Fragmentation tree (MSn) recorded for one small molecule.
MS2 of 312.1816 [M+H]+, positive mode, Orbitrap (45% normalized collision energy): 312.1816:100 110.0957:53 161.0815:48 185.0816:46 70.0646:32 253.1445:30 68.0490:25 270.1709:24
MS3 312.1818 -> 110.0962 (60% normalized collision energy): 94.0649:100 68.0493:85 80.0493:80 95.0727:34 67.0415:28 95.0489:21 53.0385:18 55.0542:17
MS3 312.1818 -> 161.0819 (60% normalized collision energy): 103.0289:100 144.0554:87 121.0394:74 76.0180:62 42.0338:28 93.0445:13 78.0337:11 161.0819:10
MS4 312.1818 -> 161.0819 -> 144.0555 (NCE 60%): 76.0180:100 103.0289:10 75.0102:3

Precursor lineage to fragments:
C17H22N5O+ -(C10H10N4O)-> C7H12N+
C17H22N5O+ -(C9H13NO)-> C8H9N4+ -(H3N)-> C8H6N3+
formula: C17H21N5O
smiles: CC(=O)N1CC2CC(C)N(c3nc(C)nc4cnccc34)C2C1
